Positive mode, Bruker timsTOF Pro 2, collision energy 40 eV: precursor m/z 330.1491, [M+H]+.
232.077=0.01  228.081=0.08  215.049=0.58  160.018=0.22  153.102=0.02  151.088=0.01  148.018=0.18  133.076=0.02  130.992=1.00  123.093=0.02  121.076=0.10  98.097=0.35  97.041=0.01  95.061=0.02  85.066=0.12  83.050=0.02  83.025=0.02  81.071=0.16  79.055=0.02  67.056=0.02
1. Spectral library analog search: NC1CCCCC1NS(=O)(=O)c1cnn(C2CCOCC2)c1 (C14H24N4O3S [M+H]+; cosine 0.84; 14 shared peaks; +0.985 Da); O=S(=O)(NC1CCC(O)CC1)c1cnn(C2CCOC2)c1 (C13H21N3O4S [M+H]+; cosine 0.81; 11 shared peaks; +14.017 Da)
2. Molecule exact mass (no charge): 329.1409
3. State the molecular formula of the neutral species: C14H23N3O4S
4. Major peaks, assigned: 228.081 C9H14N3O2S+; 215.049 C8H11N2O3S+; 130.992 C3H3N2O2S+; 121.076 C7H9N2+; 98.097 C6H12N+; 85.066 C5H9O+; 81.071 C6H9+
5. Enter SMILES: O=S(=O)(NC1CCCCC1O)c1cnn(C2CCOCC2)c1
6. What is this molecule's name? N-[(1S,2S)-2-hydroxycyclohexyl]-1-(oxan-4-yl)-1H-pyrazole-4-sulfonamide
